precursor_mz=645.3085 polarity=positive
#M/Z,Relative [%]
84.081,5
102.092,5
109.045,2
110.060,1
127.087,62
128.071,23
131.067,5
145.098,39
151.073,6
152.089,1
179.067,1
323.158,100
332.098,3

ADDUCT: [2M+H]+
FORMULA: C14H21F3N2O3
SMILES: NC(=O)N1CCCC1COC(=O)C1CCCC(C(F)(F)F)C1
INSTRUMENT: Bruker timsTOF Pro 2
COLLISION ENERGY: stepped 20/40/60 eV
CCS: 248.1
